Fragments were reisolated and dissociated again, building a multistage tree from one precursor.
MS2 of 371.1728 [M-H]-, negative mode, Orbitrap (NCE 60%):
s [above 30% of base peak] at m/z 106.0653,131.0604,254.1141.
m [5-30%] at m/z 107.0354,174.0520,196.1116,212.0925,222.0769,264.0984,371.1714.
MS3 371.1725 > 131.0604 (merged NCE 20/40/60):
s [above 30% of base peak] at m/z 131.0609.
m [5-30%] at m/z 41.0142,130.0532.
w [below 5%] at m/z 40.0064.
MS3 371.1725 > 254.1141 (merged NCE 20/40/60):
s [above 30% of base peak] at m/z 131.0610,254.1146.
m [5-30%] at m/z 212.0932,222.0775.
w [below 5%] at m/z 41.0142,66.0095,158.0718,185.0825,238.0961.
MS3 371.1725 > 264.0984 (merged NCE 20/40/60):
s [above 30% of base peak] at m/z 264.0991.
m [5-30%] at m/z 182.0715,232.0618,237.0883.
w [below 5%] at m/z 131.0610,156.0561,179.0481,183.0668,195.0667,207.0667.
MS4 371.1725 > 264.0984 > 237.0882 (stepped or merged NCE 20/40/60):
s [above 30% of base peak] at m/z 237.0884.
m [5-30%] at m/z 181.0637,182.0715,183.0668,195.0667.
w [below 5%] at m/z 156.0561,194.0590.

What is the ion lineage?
C20H19N8- -(C8H7N)-> C12H12N7-
C20H19N8- -(C7H9N)-> C13H10N7- -(CHN)-> C12H9N6-
FORMULA	C20H20N8
SMILES	Cc1ccc(Nc2nc3c(N)nnc(N)c3nc2Nc2ccc(C)cc2)cc1
NAME	GNF-Pf-285
